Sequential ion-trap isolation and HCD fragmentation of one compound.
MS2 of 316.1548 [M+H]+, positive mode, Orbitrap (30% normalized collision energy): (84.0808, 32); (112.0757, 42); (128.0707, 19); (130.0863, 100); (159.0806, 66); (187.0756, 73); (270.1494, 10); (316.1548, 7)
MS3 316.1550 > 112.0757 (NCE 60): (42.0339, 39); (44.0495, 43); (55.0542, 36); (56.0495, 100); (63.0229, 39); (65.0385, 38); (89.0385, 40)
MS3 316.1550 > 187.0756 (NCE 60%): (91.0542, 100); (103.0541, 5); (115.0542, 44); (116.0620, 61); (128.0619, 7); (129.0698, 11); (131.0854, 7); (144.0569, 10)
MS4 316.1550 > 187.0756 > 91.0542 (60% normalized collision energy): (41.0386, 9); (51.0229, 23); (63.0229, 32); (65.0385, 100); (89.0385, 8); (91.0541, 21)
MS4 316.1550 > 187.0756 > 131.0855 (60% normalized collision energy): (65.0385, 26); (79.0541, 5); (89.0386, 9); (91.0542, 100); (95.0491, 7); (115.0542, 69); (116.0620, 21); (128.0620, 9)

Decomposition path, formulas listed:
C18H22NO4+ -(C12H12O3)-> C6H10NO+
C18H22NO4+ -(C6H11NO2)-> C12H11O2+ -(C2O2)-> C10H11+
- Assigned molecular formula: C18H21NO4
- SMILES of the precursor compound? Cc1ccc2c(CC(=O)N3CCCC(C(=O)O)C3)coc2c1C
